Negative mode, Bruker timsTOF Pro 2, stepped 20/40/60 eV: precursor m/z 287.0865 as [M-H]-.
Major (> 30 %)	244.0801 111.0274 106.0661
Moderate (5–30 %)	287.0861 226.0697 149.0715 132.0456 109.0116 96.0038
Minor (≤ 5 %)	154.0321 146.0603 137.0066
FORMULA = C15H16N2O2S
SMILES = NC(=O)Cc1ccccc1NC(=O)CCc1ccsc1
